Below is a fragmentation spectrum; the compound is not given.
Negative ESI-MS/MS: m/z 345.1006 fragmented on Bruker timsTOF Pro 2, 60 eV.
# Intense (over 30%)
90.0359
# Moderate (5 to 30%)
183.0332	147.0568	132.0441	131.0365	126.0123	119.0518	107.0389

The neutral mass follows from [M-H]- as 345.1006 + 1.0073 = 346.1079 Da.
Elemental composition C18H19ClN2O3 (-1.6 ppm, RDBE 10), picked from 88 formulas within 10 ppm.
Product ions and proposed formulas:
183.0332 C8H8ClN2O-, loss of C10H10O2
147.0568 C8H7N2O-, loss of C10H11ClO2
132.0441 C8H6NO-, loss of C10H12ClNO2
126.0123 C6H5ClN-, loss of C12H13NO3
119.0518 C8H7O-, loss of C10H11ClN2O2
90.0359 C6H4N-, loss of C12H14ClNO3
Fragment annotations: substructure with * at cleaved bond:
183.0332 *Nc1cc(C(=O)NC)ccc1Cl
147.0568 *Nc1cc(C(=O)NC)ccc1*
132.0441 *c1ccc(C(=O)NC)cc1*
126.0123 *Nc1cc(*)ccc1Cl
The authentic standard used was 4-chloro-3-[3-(2-methoxyphenyl)propanamido]-N-methylbenzamide, C18H19ClN2O3, SMILES CNC(=O)c1ccc(Cl)c(NC(=O)CCc2ccccc2OC)c1.
